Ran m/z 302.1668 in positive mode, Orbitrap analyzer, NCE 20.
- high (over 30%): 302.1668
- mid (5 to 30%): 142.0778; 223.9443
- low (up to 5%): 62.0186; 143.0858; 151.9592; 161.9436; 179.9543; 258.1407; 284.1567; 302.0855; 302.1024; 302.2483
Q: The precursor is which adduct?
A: [M+H]+
Q: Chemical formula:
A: C17H20FN3O
Q: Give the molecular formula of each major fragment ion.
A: 142.0778 C6H9FN3+
Q: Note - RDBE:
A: 9
Q: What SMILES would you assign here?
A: CCc1ncnc(NCC2(c3ccccc3)CC(O)C2)c1F
